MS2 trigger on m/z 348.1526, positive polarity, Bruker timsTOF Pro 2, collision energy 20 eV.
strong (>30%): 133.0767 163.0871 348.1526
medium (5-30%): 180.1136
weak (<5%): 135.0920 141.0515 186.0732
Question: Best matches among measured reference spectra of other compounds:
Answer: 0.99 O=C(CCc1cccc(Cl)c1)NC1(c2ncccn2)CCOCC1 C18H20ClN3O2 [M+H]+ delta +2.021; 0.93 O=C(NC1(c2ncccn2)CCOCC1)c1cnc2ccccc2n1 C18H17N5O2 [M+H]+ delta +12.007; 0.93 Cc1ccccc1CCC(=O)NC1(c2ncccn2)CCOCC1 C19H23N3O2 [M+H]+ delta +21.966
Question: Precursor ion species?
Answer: [M+H]+
Question: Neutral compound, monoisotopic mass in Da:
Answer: 347.1445
Question: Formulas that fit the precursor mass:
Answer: C11H26ClN3O7 (-1.7 ppm), C18H19F2N3O2 (+2.3 ppm), C10H24ClF2N7S (-5.0 ppm); 61 CHNOPSFCl formulas within 10 ppm
Question: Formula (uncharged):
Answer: C18H19F2N3O2
Question: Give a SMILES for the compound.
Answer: O=C(CCc1cccc(F)c1F)NC1(c2ncccn2)CCOCC1
